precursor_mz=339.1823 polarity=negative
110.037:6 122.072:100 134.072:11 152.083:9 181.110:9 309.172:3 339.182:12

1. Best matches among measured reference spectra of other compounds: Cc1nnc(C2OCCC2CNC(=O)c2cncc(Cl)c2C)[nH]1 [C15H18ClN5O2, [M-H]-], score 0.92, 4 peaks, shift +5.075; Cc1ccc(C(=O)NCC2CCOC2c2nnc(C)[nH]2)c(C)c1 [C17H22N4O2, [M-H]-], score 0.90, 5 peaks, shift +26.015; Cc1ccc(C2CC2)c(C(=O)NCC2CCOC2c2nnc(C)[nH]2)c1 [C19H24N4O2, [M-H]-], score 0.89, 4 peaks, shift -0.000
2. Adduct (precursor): [M-H]-
3. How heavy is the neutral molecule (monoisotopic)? 340.1899
4. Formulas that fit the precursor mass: C16H28ClF3N2 (+0.8 ppm), C19H24N4O2 (-1.0 ppm), C13H26F2N4O4 (-7.7 ppm), C14H30FN2O4P (-9.2 ppm); 35 CHNOPSFCl formulas within 10 ppm
5. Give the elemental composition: C19H24N4O2
6. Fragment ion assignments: 181.110 C8H13N4O-, 152.083 C7H10N3O-, 134.072 C7H8N3-, 122.072 C6H8N3-, 110.037 C4H4N3O-
7. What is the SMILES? Cc1nnc(C2OCCC2CNC(=O)C2(c3ccccc3C)CC2)[nH]1
8. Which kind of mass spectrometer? Bruker timsTOF Pro 2
9. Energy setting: 40 eV
10. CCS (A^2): 192.9
